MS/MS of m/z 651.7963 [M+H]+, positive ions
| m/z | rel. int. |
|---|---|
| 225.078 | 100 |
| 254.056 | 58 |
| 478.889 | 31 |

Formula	C15H12I3NO4
Np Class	Amino acids and Peptides > Small peptides
Smiles	NC(Cc1cc(I)c(Oc2ccc(O)c(I)c2)c(I)c1)C(=O)O
Name	liothyronine
Instrument	Orbitrap ID-X
Collision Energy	NCE 30
